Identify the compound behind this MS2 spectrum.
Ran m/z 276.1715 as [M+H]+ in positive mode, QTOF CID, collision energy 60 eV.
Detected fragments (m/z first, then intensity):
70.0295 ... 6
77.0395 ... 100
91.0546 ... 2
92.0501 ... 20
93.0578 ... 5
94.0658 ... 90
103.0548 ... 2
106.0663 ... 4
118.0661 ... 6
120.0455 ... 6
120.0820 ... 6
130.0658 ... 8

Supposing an [M+H]+ ion, M works out to 276.1715 - 1.0073 = 275.1642 Da.
Formula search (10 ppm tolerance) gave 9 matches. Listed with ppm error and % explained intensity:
C8H21N9S +0.6 ppm, 89%
C12H22FN3O3 -1.1 ppm, 40%
C13H26NO3P -2.9 ppm, 40%
C15H21N3O2 +3.1 ppm, 100%
C8H18FN9O +8.7 ppm, 95%
We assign C15H21N3O2, which fits the MS/MS peaks best (+3.1 ppm; RDBE = 7).
Observed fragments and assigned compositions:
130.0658 C9H8N+, loss of C6H14N2O2
120.0820 C8H10N+, loss of C7H12N2O2
120.0455 C7H6NO+, loss of C8H16N2O
118.0661 C8H8N+, loss of C7H14N2O2
94.0658 C6H8N+, loss of C9H14N2O2
93.0578 C6H7N+, loss of C9H15N2O2
92.0501 C6H6N+, loss of C9H16N2O2
77.0395 C6H5+, loss of C9H17N3O2; phenyl
70.0295 C3H4NO+, loss of C12H18N2O
Fragment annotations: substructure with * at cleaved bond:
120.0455 *C(=O)N(*)c1ccccc1
94.0658 *N(*)c1ccccc1
93.0578 *N(*)c1ccccc1
92.0501 *N(*)c1ccccc1
Final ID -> NC(=O)NCCC(=O)N(CC1CCC1)c1ccccc1 | C15H21N3O2
